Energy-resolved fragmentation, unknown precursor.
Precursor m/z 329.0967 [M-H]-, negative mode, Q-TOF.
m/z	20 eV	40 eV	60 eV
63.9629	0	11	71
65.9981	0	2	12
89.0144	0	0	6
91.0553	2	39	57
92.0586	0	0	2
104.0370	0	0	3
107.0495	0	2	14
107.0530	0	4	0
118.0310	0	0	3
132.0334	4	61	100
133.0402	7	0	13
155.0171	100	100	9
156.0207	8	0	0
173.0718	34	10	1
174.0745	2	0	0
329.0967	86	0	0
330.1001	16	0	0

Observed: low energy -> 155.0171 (C7H7O2S-) base peak; high energy -> 132.0334 (C7H4N2O-) base peak.
Q: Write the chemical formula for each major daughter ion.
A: 173.0718 C10H9N2O-, 155.0171 C7H7O2S-, 132.0334 C7H4N2O-, 107.0495 C7H7O-, 91.0553 C7H7-, 63.9629 O2S-
Q: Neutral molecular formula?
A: C17H18N2O3S
Q: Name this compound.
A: 4-methyl-1-[3-(4-methylbenzenesulfonyl)propyl]-2-oxo-1,2-dihydropyridine-3-carbonitrile
Q: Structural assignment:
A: Cc1ccc(S(=O)(=O)CCCn2ccc(C)c(C#N)c2=O)cc1
